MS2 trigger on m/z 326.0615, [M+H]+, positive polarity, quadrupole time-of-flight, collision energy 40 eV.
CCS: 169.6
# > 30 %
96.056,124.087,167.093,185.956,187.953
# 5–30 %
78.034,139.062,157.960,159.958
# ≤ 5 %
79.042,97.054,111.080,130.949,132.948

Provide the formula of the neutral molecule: C12H16BrN5O. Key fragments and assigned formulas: 185.956 C6H5BrNO+; 167.093 C7H11N4O+; 139.062 C5H7N4O+; 124.087 C6H10N3+; 96.056 C4H6N3+. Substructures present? amide; aryl bromide. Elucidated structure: CCn1cnnc1CCNC(=O)c1cc(Br)cn1C.
